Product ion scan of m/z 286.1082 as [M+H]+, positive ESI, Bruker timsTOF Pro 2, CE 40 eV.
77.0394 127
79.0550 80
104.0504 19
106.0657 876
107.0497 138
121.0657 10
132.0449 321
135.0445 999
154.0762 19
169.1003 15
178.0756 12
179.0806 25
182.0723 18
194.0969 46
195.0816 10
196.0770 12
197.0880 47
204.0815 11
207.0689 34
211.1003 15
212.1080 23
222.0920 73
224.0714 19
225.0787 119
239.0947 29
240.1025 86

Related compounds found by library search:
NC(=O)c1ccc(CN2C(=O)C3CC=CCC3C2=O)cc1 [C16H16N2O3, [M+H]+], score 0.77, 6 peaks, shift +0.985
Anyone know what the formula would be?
C16H15NO4
Identify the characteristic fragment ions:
77.0394 = phenyl
Proposed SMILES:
Cc1ccc(C(=O)Nc2cccc(CC(=O)O)c2)c(O)c1
